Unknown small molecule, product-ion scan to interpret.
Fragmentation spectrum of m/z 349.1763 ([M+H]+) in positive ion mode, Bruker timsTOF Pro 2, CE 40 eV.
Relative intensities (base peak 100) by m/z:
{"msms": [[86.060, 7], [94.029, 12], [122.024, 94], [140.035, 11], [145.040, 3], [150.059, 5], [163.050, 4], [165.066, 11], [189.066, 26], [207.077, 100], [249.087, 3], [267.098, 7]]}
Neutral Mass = 348.1685
Precursor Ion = C18H25N2O5+
Formula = C18H24N2O5
Rdbe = 8
Smiles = c1c(C(=O)N2CCOCC2CC(=O)O)ccnc1OC1CCCCC1
